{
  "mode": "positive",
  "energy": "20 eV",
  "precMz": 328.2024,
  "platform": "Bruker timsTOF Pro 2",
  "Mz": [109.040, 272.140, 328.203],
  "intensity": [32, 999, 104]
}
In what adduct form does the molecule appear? [M+H]+. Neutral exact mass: 327.1947. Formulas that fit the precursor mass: C19H25N3O2 (+1.4 ppm), C14H26ClN7 (+4.0 ppm), C13H27F2N3O4 (-5.6 ppm); 27 CHNOPSFCl formulas within 10 ppm. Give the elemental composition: C19H25N3O2. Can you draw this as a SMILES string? Cc1ccc2c(c1)OC(C)CN2C(=O)c1cn(C(C)(C)C)nc1C.
